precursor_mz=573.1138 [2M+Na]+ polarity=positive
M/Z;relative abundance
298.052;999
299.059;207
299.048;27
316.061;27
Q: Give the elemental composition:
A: C14H13NO3S
Q: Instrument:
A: Bruker timsTOF Pro 2
Q: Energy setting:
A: 20 eV
